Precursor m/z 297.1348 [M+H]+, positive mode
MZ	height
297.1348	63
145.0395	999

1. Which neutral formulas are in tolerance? C16H16N4O2 (+0.7 ppm), C12H21FO7 (+1.3 ppm), C8H20N6O4S (+2.9 ppm); 14 CHNOPSFCl formulas within 5 ppm
2. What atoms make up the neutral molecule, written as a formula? C16H16N4O2
3. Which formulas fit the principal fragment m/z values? 145.0395 C8H5N2O+
4. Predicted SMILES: Cc1cc(C2CCCN2C(=O)c2ccc3[nH]ncc3c2)no1
5. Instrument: Orbitrap ID-X
6. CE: 20% (normalized)
